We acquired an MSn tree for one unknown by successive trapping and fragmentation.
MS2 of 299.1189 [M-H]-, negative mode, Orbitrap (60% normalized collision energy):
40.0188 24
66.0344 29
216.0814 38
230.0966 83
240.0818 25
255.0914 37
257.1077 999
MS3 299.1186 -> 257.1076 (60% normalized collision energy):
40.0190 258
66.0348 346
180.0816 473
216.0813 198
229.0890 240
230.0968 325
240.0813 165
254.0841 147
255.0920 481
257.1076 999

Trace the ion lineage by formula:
C20H15N2O- -(C2H2O)-> C18H13N2-
formula: C20H16N2O
class: Carbazoles
name: GeA-69
smiles: CC(=O)Nc1ccccc1-c1cccc2c1[nH]c1ccccc12
